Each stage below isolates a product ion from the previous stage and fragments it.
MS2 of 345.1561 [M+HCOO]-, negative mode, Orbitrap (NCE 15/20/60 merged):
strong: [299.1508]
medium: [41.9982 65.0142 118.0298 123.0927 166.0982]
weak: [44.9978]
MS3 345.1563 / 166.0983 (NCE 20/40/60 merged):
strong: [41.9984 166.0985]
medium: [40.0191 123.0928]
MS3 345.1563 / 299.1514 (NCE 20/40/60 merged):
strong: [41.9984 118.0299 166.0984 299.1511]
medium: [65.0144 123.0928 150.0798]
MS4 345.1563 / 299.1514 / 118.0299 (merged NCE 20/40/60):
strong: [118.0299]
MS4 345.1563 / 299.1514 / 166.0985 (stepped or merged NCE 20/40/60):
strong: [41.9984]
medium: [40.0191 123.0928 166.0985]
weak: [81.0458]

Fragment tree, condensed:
C17H21N4O4-, minus C9H9NO3 gives C8H12N3O-
C17H21N4O4-, minus CH2O2 gives C16H19N4O2-, minus C9H15N3O gives C7H4NO-
C17H21N4O4-, minus CH2O2 gives C16H19N4O2-, minus C8H7NO gives C8H12N3O-
From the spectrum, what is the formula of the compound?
C16H20N4O2
Structure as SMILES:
COc1ccc(C=NNC(=O)c2cc(C(C)(C)C)[nH]n2)cc1
